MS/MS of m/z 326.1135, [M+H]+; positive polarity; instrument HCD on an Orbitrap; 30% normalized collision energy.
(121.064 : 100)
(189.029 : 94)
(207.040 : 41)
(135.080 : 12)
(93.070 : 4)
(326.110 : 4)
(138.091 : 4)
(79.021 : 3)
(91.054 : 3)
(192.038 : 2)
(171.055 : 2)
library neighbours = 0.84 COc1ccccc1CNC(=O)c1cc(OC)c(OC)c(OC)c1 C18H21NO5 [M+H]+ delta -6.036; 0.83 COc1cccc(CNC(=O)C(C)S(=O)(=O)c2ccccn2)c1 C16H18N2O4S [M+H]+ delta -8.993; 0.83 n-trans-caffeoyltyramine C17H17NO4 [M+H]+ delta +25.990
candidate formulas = C17H15N3O4 (-0.1 ppm), C9H16F5N3O4 (+0.4 ppm), C9H19N5O6S (+1.9 ppm), C13H19F3NO3P (+2.3 ppm); 29 CHNOPSFCl formulas within 5 ppm
formula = C17H15N3O4
groups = amide; methoxy; benzene ring; pyridine; pyrimidine
smiles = COc1ccccc1CNC(=O)c1c(O)nc2ccccn2c1=O
